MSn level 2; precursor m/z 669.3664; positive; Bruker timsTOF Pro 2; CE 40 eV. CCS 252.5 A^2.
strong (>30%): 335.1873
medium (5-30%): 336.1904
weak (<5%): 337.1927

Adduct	[2M+H]+
Formula	C20H22N4O
Precursor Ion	C40H45N8O2+
Fragments	335.1873 C20H23N4O+
